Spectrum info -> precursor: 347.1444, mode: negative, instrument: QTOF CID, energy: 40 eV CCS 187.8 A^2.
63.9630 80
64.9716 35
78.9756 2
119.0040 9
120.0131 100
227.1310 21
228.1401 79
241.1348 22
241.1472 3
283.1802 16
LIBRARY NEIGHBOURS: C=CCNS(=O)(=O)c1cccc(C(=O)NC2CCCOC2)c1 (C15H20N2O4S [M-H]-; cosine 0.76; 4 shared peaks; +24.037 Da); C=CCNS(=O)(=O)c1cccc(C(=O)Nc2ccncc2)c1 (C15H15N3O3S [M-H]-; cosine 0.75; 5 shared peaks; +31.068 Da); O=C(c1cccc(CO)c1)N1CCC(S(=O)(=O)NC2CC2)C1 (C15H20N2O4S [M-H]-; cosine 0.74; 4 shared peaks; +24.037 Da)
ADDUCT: [M-H]-
NEUTRAL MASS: 348.1508
CANDIDATE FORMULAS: C15H25FN2O4S (-0.7 ppm), C23H21FO2 (-2.5 ppm), C18H24N2O3S (+2.6 ppm), C15H22F2N2O5 (+5.7 ppm), C11H25FN2O9 (-7.8 ppm); 66 CHNOPSFCl formulas within 10 ppm
FORMULA: C18H24N2O3S
PRECURSOR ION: C18H23N2O3S-
SMILES: N(C(=O)C1CC2CCC1C2)c1ccc(CS(=O)(=O)NCC=C)cc1
NAME: N-(4-{[(prop-2-en-1-yl)sulfamoyl]methyl}phenyl)bicyclo[2.2.1]heptane-2-carboxamide
